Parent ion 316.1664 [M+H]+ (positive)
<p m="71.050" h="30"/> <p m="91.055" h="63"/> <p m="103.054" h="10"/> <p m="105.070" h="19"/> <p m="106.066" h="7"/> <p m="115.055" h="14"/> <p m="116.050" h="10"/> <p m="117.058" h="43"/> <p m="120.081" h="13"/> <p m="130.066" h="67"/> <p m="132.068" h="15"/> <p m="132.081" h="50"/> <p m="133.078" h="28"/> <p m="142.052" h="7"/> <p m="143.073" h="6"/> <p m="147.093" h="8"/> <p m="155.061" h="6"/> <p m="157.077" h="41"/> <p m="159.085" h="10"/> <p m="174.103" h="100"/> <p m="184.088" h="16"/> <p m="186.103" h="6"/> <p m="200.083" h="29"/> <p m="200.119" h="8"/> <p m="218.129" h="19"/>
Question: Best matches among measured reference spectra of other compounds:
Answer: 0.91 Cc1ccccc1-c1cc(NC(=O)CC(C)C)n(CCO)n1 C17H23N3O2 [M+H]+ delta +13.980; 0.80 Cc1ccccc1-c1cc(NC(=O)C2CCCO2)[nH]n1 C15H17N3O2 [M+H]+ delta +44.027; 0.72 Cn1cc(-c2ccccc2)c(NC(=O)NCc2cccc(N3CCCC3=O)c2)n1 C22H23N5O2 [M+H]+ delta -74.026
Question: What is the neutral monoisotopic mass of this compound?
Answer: 315.1583
Question: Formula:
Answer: C17H21N3O3
Question: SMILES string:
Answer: Cc1ccccc1-c1cc(NC(=O)C2CCCO2)n(CCO)n1
Question: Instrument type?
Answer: Bruker timsTOF Pro 2
Question: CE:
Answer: 60 eV
Question: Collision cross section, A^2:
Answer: 178.9
